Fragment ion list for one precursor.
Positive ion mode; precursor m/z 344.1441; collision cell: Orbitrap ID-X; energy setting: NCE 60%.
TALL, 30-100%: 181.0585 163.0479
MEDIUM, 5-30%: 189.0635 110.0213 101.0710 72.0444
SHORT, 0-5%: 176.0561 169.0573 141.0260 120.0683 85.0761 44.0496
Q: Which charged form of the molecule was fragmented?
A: [M+H]+
Q: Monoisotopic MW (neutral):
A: 343.1368
Q: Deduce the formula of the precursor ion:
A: C13H17F3N7O+
Q: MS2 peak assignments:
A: 163.0479 C6H6F3N2+, 101.0710 C4H9N2O+, 72.0444 C3H6NO+
Q: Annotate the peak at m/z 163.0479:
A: C6H6F3N2+
Q: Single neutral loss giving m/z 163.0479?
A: C7H11N5O
Q: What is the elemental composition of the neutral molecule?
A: C13H16F3N7O
Q: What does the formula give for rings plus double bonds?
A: 8
Q: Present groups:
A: lactam; tertiary amine; piperazine; pyrazole; trifluoromethyl
Q: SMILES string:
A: Cn1nc(Cn2cc(CN3CCNC(=O)C3)nn2)cc1C(F)(F)F
